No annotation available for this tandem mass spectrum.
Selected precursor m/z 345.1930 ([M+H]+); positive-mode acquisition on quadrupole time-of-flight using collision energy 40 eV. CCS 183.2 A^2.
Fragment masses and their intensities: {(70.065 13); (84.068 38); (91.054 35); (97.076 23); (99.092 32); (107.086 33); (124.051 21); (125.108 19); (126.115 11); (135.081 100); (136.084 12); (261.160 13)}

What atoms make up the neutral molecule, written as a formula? C18H24N4O3. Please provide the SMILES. Cc1ccc(OC(C)C(=O)N2CCN(Cc3noc(C)n3)CC2)cc1.
